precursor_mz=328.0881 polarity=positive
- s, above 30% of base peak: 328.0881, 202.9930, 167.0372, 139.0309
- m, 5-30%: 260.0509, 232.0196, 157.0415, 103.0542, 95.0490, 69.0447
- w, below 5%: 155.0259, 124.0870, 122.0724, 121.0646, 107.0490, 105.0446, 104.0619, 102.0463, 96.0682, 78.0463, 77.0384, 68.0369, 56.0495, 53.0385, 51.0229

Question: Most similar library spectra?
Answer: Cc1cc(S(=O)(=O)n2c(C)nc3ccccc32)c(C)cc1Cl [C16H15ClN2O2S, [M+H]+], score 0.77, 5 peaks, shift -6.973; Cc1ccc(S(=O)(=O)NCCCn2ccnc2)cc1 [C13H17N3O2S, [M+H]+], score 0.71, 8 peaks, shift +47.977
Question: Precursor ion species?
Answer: [M+H]+
Question: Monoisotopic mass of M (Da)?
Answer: 327.0808
Question: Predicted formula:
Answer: C14H18ClN3O2S
Question: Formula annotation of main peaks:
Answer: 260.0509 C11H15ClNO2S+; 232.0196 C9H11ClNO2S+; 202.9930 C8H8ClO2S+; 139.0309 C8H8Cl+; 104.0619 C8H8+; 103.0542 C8H7+; 77.0384 C6H5+; 69.0447 C3H5N2+
Question: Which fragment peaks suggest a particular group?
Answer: 77.0384 = phenyl
Question: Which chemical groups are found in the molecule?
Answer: sulfonamide; benzene ring; imidazole; aryl chloride
Question: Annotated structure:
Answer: Cc1cc(S(=O)(=O)NCCCn2ccnc2)c(C)cc1Cl
Question: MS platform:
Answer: Orbitrap ID-X, MSn scans merged into one pseudo-MS2
Question: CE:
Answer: NCE 20/40/45/60 merged
